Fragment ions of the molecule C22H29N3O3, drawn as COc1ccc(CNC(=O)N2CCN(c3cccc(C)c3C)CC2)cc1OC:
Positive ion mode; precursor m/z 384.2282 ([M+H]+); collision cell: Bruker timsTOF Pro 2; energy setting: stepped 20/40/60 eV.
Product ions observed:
S [above 30% of base peak] | 151.076 [C9H11O2+], 191.155 [C12H19N2+]
M [5-30%] | 107.049 [C7H7O+], 133.089 [C9H11N+], 148.113 [C10H14N+], 217.134 [C13H17N2O+]
W [below 5%] | 91.054 [C7H7+], 108.057 [C5H6N3+], 131.073 [C9H9N+], 132.081 [C9H10N+], 135.045 [C8H7O2+], 146.097 [C10H12N+], 189.139 [C12H17N2+], 246.161 [C14H20N3O+], 384.229 [C22H30N3O3+]
